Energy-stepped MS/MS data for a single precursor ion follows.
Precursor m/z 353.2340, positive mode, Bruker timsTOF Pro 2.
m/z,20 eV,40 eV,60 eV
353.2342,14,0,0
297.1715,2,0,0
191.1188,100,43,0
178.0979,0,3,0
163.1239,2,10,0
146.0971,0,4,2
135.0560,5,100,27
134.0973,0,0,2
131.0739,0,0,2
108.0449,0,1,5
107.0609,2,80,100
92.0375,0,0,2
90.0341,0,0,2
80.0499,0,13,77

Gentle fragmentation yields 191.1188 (C11H15N2O+) as the main ion, while stronger fragmentation makes 107.0609 (C6H7N2+) the main ion.
Question: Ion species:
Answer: [M+H]+
Question: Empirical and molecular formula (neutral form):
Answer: C21H28N4O
Question: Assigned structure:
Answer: CCC(C)n1ncc(C(=O)N2CCN(C)c3ccccc3C2)c1C1CC1
